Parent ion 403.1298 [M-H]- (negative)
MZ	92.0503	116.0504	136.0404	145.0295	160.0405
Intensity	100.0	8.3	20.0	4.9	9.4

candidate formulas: C23H20N2O5 (-0.4 ppm), C17H21N6O4P (+2.2 ppm), C18H23F3N2O3S (-2.7 ppm), C13H21FN8O4S (-4.9 ppm); 84 CHNOPSFCl formulas within 5 ppm
formula: C23H20N2O5
fragments: 160.0405 C9H6NO2-; 136.0404 C7H6NO2-; 92.0503 C6H6N-
class: Organic acids and derivatives > Carboxylic acids and derivatives > Amino acids, peptides, and analogues
groups: carboxylic acid, amide, phenol, benzene ring
smiles: O=C(O)c1ccc(NC(=O)C(Cc2ccc(O)cc2)NC(=O)c2ccccc2)cc1
name: bentiromide
instrument: Orbitrap ID-X
collision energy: NCE 60%
